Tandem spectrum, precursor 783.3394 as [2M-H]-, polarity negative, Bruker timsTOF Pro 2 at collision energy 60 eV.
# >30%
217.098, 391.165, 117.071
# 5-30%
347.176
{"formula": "C23H24N2O4", "precursor_ion": "C46H47N4O8-", "fragments": "391.165 C23H23N2O4-; 347.176 C22H23N2O2-; 217.098 C12H13N2O2-; 117.071 C9H9-", "smiles": "CCC(=O)N1CCc2cc(C(=O)N3CC(C(=O)O)C(c4ccccc4)C3)ccc21"}
